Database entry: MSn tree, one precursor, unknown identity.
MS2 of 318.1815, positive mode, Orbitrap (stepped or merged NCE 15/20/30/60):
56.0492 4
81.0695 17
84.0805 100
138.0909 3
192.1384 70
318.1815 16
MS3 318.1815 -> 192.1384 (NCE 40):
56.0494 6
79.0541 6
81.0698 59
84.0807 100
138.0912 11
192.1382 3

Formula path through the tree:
C17H24N3O3+ -(C5H6N2O2)-> C12H18NO+
1. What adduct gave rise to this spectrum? [M+H]+
2. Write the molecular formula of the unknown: C17H23N3O3
3. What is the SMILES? COc1cncc(OC2CCCN(C(=O)C3CC=CCC3)C2)n1
